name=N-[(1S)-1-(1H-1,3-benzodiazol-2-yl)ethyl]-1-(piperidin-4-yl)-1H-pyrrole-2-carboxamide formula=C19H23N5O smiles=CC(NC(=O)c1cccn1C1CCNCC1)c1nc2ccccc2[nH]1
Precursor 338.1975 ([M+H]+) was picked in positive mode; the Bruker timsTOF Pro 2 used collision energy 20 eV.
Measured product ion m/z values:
mz,intensity,formula
82.065,731,C5H8N+
96.045,37,C5H6NO+
145.076,652,C9H9N2+
151.123,80,C9H15N2+
162.103,566,C9H12N3+
176.120,35,C10H14N3+
177.103,673,C10H13N2O+
188.082,999,C10H10N3O+
194.130,86,C10H16N3O+
320.187,642,C19H22N5+
338.198,989,C19H24N5O+
Collision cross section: 186.1
